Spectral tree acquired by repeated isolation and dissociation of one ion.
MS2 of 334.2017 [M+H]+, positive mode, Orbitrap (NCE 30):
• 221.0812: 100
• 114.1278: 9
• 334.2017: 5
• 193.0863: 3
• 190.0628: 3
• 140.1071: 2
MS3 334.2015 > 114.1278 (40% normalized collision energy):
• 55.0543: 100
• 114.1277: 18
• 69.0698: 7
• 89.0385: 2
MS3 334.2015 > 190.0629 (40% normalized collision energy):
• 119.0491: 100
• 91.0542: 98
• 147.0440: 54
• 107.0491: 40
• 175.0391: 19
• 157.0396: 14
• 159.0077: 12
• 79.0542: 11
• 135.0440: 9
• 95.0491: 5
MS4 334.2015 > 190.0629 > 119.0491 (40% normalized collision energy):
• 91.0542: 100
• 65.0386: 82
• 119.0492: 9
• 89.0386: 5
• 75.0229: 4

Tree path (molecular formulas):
C19H28NO4+ -(C12H12O4)-> C7H16N+
C19H28NO4+ -(C8H18NO)-> C11H10O3+ -(C3H3O2)-> C8H7O+
1. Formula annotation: C19H27NO4
2. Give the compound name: Cinoctramide
3. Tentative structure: COc1cc(C=CC(=O)N2CCCCCCC2)cc(OC)c1OC
